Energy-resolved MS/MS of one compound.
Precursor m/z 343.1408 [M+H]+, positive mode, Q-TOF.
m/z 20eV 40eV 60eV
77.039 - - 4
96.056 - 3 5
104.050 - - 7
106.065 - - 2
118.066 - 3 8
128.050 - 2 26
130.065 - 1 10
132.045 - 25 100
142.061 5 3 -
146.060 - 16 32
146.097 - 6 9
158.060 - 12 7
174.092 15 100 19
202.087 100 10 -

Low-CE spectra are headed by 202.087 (C12H12NO2+); high-CE spectra are headed by 132.045 (C8H6NO+).
Exercise: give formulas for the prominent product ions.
202.087 C12H12NO2+, 174.092 C11H12NO+, 158.060 C10H8NO+, 146.060 C9H8NO+, 132.045 C8H6NO+, 130.065 C9H8N+, 128.050 C9H6N+
Which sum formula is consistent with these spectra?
C17H18N4O4
Which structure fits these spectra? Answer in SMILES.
O=C(O)Cn1ccc(NC(=O)CCC2Cc3ccccc3NC2=O)n1
